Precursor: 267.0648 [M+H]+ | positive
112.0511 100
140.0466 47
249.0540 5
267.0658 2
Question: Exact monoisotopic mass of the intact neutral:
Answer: 266.0571
Question: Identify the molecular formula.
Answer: C11H11ClN4O2
Question: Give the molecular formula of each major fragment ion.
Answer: 249.0540 C11H10ClN4O+; 112.0511 C4H6N3O+
Question: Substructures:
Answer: amide, benzene ring, aryl chloride
Question: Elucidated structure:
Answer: Cn1ncn(CC(=O)Nc2cccc(Cl)c2)c1=O
Question: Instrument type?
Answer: Bruker timsTOF Pro 2
Question: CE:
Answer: 20 eV
Question: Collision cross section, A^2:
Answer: 157.6
